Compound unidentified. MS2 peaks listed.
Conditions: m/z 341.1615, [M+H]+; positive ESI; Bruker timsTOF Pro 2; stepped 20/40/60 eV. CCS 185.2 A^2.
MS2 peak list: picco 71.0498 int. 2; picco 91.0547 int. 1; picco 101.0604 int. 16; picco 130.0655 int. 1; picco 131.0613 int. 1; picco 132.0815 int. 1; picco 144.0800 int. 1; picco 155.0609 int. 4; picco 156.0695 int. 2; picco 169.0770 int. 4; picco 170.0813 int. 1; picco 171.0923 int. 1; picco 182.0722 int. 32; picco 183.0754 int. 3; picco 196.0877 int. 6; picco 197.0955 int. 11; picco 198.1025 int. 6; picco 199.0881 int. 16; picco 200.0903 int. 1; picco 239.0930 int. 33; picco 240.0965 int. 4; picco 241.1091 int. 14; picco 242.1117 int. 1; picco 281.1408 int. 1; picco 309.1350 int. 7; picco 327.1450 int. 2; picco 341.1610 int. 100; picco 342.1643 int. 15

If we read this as [M+H]+, the neutral should be 341.1615 - 1.0073 = 340.1542 Da.
Filtering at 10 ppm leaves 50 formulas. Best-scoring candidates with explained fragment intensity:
C18H20N4O3 +2.0 ppm, 89%
C16H25N2O4P -2.9 ppm, 76%
C10H24N6O5S +3.9 ppm, 82%
C14H24F3N2O2P +4.3 ppm, 75%
C11H17FN10O2 +6.5 ppm, 75%
Most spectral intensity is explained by C18H20N4O3; it sits at +2.0 ppm with RDBE 11.
Key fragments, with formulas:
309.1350 C17H17N4O2+, loss of methanol (CH4O)
241.1091 C13H13N4O+, loss of C5H8O2
239.0930 C13H11N4O+, loss of C5H10O2
169.0770 C11H9N2+, loss of C7H12N2O3
155.0609 C10H7N2+, loss of C8H14N2O3
101.0604 C5H9O2+, loss of C13H12N4O
Identified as COC1(c2nnc(-c3cnn(-c4ccccc4C)c3C)o2)CCOC1 (molecular formula C18H20N4O3).
